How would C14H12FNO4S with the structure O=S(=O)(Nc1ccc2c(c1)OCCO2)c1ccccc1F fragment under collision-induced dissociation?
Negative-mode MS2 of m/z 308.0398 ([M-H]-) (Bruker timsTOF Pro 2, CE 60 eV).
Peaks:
ABUNDANT [>30%]: m/z 95.031, 232.008
LESS ABUNDANT [5-30%]: m/z 75.024, 140.050, 168.045, 204.012
LOW ABUNDANCE [<5%]: m/z 120.045, 139.041
Ion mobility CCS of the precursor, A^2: 167.4
